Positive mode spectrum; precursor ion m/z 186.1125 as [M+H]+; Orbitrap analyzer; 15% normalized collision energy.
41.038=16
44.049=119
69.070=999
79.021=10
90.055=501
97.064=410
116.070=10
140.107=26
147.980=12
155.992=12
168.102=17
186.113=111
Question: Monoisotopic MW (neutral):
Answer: 185.1052
Question: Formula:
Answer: C9H15NO3
Question: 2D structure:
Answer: CC(NC(=O)C1CCCC1)C(=O)O
Question: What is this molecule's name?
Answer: 2-(cyclopentylformamido)propanoic acid
